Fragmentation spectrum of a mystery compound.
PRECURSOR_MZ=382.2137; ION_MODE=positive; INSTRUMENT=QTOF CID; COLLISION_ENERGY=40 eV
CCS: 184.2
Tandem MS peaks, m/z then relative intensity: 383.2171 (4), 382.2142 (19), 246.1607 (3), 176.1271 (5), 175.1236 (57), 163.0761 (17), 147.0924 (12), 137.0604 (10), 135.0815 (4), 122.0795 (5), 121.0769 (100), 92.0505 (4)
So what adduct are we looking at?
[M+H]+
What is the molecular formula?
C22H27N3O3
Functional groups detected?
amide; methoxy; aniline nitrogen; benzene ring; pyridine; piperidine
Annotated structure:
COc1ccc2c(c1)OCC(C(=O)NC1CCN(c3cccc(C)n3)CC1)C2
What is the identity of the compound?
7-methoxy-N-[1-(6-methylpyridin-2-yl)piperidin-4-yl]-3,4-dihydro-2H-1-benzopyran-3-carboxamide
